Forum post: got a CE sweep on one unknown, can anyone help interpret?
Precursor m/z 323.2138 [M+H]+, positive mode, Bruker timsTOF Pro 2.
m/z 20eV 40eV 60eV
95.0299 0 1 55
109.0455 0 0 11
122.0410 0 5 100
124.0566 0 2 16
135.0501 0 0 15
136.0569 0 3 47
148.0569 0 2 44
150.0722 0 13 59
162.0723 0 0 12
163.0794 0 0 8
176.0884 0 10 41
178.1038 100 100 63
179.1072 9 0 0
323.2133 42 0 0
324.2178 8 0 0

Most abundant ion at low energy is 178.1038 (C11H13FN+); at high energy it is 122.0410 (C7H5FN+).
{"formula": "C18H27FN2O2", "smiles": "OC(CNC1CCCN(c2cccc(F)c2)C1)CC1(O)CCC1", "name": "1-(3-{[1-(3-fluorophenyl)piperidin-3-yl]amino}-2-hydroxypropyl)cyclobutan-1-ol"}
